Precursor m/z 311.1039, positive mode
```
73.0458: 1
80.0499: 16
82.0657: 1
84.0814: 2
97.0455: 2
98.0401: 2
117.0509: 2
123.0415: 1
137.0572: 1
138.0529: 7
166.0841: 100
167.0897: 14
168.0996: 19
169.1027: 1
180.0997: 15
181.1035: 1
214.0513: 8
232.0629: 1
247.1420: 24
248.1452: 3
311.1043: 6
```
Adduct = [M+H]+
Neutral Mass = 310.0963
Candidate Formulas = C12H17F3N2O2S (+1.1 ppm), C7H13ClF2N10 (-4.8 ppm), C22H14O2 (-8.9 ppm); 57 CHNOPSFCl formulas within 10 ppm
Formula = C12H17F3N2O2S
Fragments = 168.0996 C7H13F3N+; 166.0841 C7H11F3N+; 80.0499 C5H6N+
Smiles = N#CC1(CS(=O)(=O)N2CCCC(CC(F)(F)F)C2)CC1
Instrument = Bruker timsTOF Pro 2
Collision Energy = stepped 20/40/60 eV
